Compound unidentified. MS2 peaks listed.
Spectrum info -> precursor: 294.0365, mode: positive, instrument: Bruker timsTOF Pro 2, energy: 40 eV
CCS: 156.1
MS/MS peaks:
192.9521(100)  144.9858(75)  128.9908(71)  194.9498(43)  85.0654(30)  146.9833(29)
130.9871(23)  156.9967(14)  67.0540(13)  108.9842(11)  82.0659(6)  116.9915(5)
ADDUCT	[M+H]+
FRAGMENTS	192.9521 C6H3ClFO2S+; 128.9908 C6H3ClF+; 108.9842 C6H2Cl+; 85.0654 C5H9O+; 67.0540 C5H7+
FORMULA	C11H13ClFNO3S
SMILES	O=S(=O)(NCC1CCCO1)c1ccc(Cl)cc1F
